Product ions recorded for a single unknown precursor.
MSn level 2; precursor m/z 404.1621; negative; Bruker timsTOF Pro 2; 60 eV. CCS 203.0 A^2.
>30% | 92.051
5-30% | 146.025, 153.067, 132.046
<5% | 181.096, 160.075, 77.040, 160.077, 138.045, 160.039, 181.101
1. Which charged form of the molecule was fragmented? [M-H]-
2. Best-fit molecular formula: C23H23N3O4
3. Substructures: amide, imide, benzene ring
4. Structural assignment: CC(C)(C(=O)Nc1ccccc1)N(C(=O)CN1C(=O)c2ccccc2C1=O)C1CC1
